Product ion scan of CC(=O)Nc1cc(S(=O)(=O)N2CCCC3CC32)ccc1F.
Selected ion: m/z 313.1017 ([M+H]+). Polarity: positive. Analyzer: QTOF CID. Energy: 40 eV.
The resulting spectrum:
mz	Relative
77.0391	2
79.0543	3
80.0504	6
81.0578	6
82.0658	100
83.0300	3
90.0345	6
96.0815	81
97.0888	19
110.0408	55
124.0563	3
152.0512	19
158.0074	6
174.0026	3
Ion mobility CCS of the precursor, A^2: 164.2
